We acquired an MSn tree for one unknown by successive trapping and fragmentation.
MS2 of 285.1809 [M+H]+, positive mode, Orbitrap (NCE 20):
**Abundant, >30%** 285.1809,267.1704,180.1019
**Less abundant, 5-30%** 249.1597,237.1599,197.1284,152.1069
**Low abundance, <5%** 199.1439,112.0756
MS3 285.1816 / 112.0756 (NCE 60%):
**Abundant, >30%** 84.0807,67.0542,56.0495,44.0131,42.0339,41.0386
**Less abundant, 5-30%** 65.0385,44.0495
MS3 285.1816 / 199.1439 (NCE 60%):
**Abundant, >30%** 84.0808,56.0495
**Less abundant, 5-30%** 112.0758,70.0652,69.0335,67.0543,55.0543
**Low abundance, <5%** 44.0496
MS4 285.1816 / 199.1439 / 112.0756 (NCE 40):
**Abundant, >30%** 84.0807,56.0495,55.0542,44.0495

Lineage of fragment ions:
C14H25N2O4+, minus C8H15NO3 gives C6H10NO+
C14H25N2O4+, minus C4H6O2 gives C10H19N2O2+, minus C4H9NO gives C6H10NO+
Based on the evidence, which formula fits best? C14H24N2O4. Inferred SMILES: CC(O)(CO)CNC(=O)C1CCCN(C(=O)C2CC2)C1.
